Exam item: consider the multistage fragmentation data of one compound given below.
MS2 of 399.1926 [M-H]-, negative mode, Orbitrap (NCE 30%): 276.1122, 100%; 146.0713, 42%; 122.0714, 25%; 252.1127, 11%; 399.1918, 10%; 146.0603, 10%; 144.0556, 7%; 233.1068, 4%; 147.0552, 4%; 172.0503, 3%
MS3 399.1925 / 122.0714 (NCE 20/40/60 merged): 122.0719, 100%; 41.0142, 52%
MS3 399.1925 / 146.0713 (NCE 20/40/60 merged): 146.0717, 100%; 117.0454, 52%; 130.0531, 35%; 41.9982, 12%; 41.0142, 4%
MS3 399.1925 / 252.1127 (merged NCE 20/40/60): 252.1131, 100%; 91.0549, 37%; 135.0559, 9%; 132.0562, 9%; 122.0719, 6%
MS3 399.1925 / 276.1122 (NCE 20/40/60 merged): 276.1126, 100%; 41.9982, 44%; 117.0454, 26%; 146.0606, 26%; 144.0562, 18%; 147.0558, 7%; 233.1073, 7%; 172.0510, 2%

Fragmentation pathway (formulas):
C23H23N6O-, minus C17H15N3O gives C6H8N3-
C23H23N6O-, minus C15H15N3O gives C8H8N3-
C23H23N6O-, minus C8H11O gives C15H12N6-
Q: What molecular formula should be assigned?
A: C23H24N6O
Q: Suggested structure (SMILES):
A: Cc1cc(C)nc(NC(Cc2ccccc2)C(=O)NCc2nc3ccccc3[nH]2)n1
